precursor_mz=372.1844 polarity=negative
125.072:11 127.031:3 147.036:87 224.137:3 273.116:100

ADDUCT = [M-H]-
CANDIDATE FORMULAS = C19H24FN5O2 (+0.7 ppm), C16H33F2NO2S2 (-1.1 ppm), C12H29FN5O5P (+7.1 ppm), C13H31N3O7S (+9.1 ppm); 53 CHNOPSFCl formulas within 10 ppm
FORMULA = C19H24FN5O2
FRAGMENTS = 273.116 C14H14FN4O-, 147.036 C8H4FN2-, 125.072 C6H9N2O-
GROUPS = amide; urea; benzene ring; piperidine; aryl fluoride
SMILES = CC(C)(C)NC(=O)N1CCC(NC(=O)c2cc3nccnc3cc2F)CC1
INSTRUMENT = Bruker timsTOF Pro 2
COLLISION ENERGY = 20 eV
CCS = 201.7
